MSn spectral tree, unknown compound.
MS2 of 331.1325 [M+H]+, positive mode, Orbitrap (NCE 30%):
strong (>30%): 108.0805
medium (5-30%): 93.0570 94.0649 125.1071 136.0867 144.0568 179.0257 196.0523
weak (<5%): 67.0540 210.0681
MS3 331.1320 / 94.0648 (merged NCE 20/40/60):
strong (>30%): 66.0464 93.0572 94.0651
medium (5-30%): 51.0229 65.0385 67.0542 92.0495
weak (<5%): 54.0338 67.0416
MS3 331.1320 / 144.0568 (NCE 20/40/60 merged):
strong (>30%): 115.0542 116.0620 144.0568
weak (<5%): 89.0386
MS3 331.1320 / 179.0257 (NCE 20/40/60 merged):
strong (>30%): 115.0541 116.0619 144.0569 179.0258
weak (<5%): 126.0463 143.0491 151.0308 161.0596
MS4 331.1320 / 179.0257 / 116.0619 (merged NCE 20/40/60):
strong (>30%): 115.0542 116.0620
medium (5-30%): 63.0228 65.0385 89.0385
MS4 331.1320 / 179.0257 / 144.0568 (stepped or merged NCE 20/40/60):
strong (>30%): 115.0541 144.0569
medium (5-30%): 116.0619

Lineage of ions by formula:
C17H20ClN4O+, minus C11H12ClN3O gives C6H8N+
C17H20ClN4O+, minus C7H12N4 gives C10H8ClO+, minus CClO gives C9H8+
C17H20ClN4O+, minus C7H12N4 gives C10H8ClO+, minus Cl gives C10H8O+
Formula: C17H19ClN4O
Smiles: Cn1nnc2c1CCC(NC(=O)C1CC1c1ccc(Cl)cc1)C2
